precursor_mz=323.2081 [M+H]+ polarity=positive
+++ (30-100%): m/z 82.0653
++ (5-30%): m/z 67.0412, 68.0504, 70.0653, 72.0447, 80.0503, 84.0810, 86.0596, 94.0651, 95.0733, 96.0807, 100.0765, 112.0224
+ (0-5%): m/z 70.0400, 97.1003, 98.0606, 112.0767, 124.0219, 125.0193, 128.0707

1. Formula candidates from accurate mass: C16H26N4O3 (+1.0 ppm), C9H26N10OS (-1.1 ppm), C13H27FN4O4 (-2.5 ppm), C16H29ClF2N2 (+6.5 ppm), C14H23FN8 (-6.7 ppm); 18 CHNOPSFCl formulas within 10 ppm
2. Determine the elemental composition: C16H26N4O3
3. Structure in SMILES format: CC1CCC(OCC(=O)N2CCC(O)(Cn3ccnn3)C2)CC1
4. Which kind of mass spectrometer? Bruker timsTOF Pro 2
5. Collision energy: 60 eV
6. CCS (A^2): 180.3
